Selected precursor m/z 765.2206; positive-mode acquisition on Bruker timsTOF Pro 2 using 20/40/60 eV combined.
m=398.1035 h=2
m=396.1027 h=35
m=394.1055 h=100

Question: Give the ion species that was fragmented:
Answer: [2M+Na]+
Question: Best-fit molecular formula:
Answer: C17H23Cl2N3O2
Question: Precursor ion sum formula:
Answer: C34H46Cl4N6NaO4+
